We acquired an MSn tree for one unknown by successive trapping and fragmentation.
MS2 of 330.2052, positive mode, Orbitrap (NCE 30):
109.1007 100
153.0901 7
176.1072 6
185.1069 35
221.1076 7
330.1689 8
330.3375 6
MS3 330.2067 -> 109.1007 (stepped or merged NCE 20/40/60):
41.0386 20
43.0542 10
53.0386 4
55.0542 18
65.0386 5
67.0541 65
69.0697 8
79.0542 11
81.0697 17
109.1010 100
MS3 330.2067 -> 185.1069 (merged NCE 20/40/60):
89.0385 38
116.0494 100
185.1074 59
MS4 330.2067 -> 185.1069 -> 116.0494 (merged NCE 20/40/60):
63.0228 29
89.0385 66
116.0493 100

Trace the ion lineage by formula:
C20H28NO3+ -(C12H15NO3)-> C8H13+
1. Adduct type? [M+H]+
2. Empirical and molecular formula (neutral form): C20H27NO3
3. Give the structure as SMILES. C1CC2(C(=O)Nc3ccc(CCCC)cc3)OC(=O)C1(C)C2(C)C
4. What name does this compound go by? N-(4-butylphenyl)-4,7,7-trimethyl-3-oxo-2-oxabicyclo[2.2.1]heptane-1-carboxamide
